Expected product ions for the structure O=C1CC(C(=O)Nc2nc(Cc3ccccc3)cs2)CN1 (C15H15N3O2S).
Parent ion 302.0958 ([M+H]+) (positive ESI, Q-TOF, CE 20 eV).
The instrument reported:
Abundant (> 30 %) | 273.070 302.095
Less abundant (5–30 %) | 191.064 245.076 285.070
Low abundance (≤ 5 %) | 84.045 274.061 274.081
